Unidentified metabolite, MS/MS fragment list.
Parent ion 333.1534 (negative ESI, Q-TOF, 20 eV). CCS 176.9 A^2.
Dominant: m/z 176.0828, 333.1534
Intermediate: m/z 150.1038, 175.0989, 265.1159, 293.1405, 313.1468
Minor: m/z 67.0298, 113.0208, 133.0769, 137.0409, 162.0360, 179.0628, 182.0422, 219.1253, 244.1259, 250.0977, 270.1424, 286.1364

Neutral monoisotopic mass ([M-H]-): 333.1534 + 1.0073 = 334.1607 Da
Neutral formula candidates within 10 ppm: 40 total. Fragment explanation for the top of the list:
C17H20F2N4O +0.5 ppm, 94%
C12H18N10O2 -2.2 ppm, 70%
C14H21F3N4O2 -2.9 ppm, 70%
C12H23FN6O2S +5.8 ppm, 63%
C14H24F2N4OS -9.6 ppm, 68%
C12H18N10O2 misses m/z 313.1468; C17H20F2N4O gets it as C17H18FN4O-.
Highest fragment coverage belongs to C17H20F2N4O, which deviates by +0.5 ppm and has RDBE 9.
Annotated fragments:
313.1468 C17H18FN4O-, loss of hydrogen fluoride (FH)
293.1405 C17H17N4O-, loss of F2H2
265.1159 C14H15F2N2O-, loss of C3H4N2
176.0828 C9H10N3O-, loss of C8H9F2N
175.0989 C9H11N4-, loss of C8H8F2O
162.0360 C9H5FNO-, loss of C8H14FN3
150.1038 C8H12N3-, loss of C9H7F2NO
Annotation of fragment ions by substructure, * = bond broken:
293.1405 *c1cccc(C(C)NC(=O)N2CCCCC2c2cn[nH]c2)c1*
265.1159 *C1CCCCN1C(=O)NC(C)c1cccc(F)c1F
176.0828 *C(=O)N1CCCCC1c1cn[nH]c1
150.1038 *N1CCCCC1c1cn[nH]c1
Best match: C1CCC(c2cn[nH]c2)N(C(=O)NC(C)c2cccc(F)c2F)C1 [C17H20F2N4O]
A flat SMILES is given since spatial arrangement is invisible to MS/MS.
